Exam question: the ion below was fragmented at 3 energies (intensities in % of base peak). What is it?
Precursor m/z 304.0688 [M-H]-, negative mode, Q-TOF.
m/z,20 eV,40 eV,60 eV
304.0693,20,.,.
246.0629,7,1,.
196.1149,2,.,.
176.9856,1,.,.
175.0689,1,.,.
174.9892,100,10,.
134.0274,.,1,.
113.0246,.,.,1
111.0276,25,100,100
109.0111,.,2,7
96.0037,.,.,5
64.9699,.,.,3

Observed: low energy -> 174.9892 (C6H7O2S2-) base peak; high energy -> 111.0276 (C6H7S-) base peak.
fragments	174.9892 C6H7O2S2-, 111.0276 C6H7S-
formula	C12H19NO4S2
smiles	Cc1cc(S(=O)(=O)N(CC(=O)O)CC(C)C)c(C)s1
